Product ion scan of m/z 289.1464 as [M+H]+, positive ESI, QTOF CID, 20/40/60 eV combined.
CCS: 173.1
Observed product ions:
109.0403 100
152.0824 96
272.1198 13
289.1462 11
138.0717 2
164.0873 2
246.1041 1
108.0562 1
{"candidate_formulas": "C7H19ClF2N8 (+0.7 ppm), C15H17FN4O (+1.7 ppm), C11H22F2O6 (+2.4 ppm), C11H23ClF2N2O2 (-8.6 ppm), C8H22FN4O4P (+9.9 ppm); 23 CHNOPSFCl formulas within 10 ppm", "formula": "C15H17FN4O", "fragments": "272.1198 C15H15FN3O+; 152.0824 C7H10N3O+; 109.0403 C5H5N2O+", "neutral_losses": "H3N (ammonia) to 272.1198", "groups": "amide, secondary amine, benzene ring, piperazine, pyrazole, aryl fluoride", "smiles": "Cn1nccc1C(=O)N1CCNCC1c1cccc(F)c1"}
